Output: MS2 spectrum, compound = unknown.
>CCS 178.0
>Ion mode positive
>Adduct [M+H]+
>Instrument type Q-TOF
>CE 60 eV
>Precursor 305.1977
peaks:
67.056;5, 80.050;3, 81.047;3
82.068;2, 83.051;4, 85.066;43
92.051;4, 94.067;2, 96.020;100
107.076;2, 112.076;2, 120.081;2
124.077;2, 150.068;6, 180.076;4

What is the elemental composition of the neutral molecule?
C16H24N4O2
Identify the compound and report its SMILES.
CC1(C)CN(C(=O)c2cn(C3CCOCC3)nn2)C1C1CC1
